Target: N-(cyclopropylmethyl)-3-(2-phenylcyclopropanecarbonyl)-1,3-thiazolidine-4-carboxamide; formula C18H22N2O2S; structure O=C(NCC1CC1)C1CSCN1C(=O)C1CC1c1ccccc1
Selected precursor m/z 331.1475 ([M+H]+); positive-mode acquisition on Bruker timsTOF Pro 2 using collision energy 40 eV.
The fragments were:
Tall [over 30%] at m/z 117.0701 [C9H9+], 127.0548 [C10H7+], 145.0654 [C10H9O+].
Medium [5 to 30%] at m/z 91.0539 [C7H7+], 115.0539 [C9H7+].
Short [up to 5%] at m/z 88.0217 [C3H6NS+], 155.0622 [C7H11N2S+].
